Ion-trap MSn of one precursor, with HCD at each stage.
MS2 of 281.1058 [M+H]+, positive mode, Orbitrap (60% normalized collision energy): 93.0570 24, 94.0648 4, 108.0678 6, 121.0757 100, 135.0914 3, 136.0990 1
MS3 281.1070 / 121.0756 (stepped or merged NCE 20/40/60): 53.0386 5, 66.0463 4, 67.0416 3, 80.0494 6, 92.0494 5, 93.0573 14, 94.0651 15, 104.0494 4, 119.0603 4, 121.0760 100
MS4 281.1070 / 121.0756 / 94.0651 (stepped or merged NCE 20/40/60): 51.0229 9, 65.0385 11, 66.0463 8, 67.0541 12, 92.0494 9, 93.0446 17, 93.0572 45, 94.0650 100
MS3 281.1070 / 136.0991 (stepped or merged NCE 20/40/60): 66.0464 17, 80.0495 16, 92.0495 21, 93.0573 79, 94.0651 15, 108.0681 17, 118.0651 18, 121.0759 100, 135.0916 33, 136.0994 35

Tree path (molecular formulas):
C12H17N4O2S+, minus C5H8N2O2S gives C7H9N2+, minus CHN gives C6H8N+
C12H17N4O2S+, minus C4H5N2O2S gives C8H12N2+
formula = C12H16N4O2S
smiles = CCN(c1cccnc1C)S(=O)(=O)c1ccnn1C
